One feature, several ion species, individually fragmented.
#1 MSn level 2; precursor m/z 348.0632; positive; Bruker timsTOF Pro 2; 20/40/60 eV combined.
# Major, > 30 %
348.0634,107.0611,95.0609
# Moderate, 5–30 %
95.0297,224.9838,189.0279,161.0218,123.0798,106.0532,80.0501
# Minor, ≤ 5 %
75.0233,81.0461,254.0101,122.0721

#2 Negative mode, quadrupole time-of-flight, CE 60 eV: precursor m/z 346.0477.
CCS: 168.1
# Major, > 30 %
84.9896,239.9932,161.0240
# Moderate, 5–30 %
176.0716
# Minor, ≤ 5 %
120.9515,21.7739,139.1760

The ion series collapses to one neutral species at 347.0559 from 348.0632 as [M+H]+; 347.0550 from 346.0477 as [M-H]-.
Anyone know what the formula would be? C13H12F3N3O3S. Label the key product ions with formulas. from the [M-H]- precursor, 239.9932 C10H4F2NO2S-, 84.9896 CF3O-. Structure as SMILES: O=S(=O)(c1ccc(OC(F)(F)F)cc1)N1CC(c2cc[nH]n2)C1.
